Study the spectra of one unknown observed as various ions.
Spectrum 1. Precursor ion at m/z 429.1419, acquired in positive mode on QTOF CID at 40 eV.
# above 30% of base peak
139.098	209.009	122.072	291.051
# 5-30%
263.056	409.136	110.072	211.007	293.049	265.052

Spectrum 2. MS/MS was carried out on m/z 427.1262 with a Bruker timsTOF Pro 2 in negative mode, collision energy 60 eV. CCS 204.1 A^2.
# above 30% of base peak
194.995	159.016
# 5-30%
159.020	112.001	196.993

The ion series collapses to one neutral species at 428.1346 from 429.1419 as [M+H]+; 428.1335 from 427.1262 as [M-H]-.
{"formula": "C18H20ClF3N6O", "fragments": "from the [M+H]+ precursor, 409.136 C18H20ClF2N6O+, 291.051 C12H11ClF3N2O+, 263.056 C11H11ClF3N2+, 209.009 C7H5ClF3N2+, 110.072 C5H8N3+", "smiles": "O=C(NCc1nnc2n1CCC2)C1CCN(c2ncc(C(F)(F)F)cc2Cl)CC1"}
